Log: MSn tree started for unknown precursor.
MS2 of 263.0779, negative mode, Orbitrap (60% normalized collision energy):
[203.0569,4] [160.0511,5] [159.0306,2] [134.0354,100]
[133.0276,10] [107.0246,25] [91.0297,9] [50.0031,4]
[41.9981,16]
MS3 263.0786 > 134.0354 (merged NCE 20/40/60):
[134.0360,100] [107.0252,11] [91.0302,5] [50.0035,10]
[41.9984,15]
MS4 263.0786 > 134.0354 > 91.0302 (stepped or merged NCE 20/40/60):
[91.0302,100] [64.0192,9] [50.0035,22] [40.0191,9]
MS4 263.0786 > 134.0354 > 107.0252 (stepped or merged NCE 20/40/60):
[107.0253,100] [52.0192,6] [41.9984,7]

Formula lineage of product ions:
C11H11N4O4- -(C5H7NO3)-> C6H4N3O- -(CHNO)-> C5H3N2-
C11H11N4O4- -(C5H7NO3)-> C6H4N3O- -(CHN)-> C5H3N2O-
1. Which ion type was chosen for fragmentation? [M-H]-
2. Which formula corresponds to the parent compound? C11H12N4O4
3. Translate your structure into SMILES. COC(=O)C(C)NC(=O)c1ccc2[nH]c(=O)[nH]c2n1
